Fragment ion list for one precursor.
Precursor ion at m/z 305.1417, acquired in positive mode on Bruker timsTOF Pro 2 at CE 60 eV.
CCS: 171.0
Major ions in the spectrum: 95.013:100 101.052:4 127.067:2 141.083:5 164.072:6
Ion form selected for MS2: [M+H]+. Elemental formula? C15H17FN4O2. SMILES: Cc1nc(C)c(F)c(N2CCN(C(=O)c3ccco3)CC2)n1.
